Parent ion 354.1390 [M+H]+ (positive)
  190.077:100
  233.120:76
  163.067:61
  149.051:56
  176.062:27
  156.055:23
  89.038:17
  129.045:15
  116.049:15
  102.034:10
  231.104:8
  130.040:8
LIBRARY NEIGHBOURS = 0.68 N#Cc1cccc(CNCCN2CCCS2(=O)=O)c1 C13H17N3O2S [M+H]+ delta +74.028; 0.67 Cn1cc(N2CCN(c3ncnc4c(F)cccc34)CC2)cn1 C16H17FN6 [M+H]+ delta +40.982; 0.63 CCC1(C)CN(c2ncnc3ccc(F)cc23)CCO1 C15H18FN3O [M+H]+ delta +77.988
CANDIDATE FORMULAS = C12H24ClF4N3S (+0.5 ppm), C19H25Cl2NO (+1.1 ppm), C15H20FN5O2S (-1.3 ppm), C16H24N3O2PS (-2.7 ppm), C12H21F2N5O3S (-4.5 ppm); 31 CHNOPSFCl formulas within 5 ppm
FORMULA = C15H20FN5O2S
FRAGMENTS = 233.120 C12H14FN4+; 190.077 C10H9FN3+; 176.062 C9H7FN3+; 156.055 C9H6N3+; 149.051 C8H6FN2+
SMILES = CC(C)NS(=O)(=O)N1CCN(c2ncnc3c(F)cccc23)CC1
INSTRUMENT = Orbitrap ID-X, MSn scans merged into one pseudo-MS2
COLLISION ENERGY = merged NCE 20/40/45/60
